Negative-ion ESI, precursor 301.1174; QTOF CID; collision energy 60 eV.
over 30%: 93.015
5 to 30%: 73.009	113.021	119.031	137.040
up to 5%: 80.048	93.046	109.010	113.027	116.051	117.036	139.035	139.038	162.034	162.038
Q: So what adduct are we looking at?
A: [M-H]-
Q: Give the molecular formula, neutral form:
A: C14H17F3N2O2
Q: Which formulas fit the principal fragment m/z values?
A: 119.031 C8H4F-; 117.036 C5H6FO2-; 113.021 C6H3F2-; 93.015 C6H2F-; 73.009 C6H-
Q: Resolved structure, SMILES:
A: CC(NC(=O)N1CC(F)CC1CO)c1ccc(F)cc1F
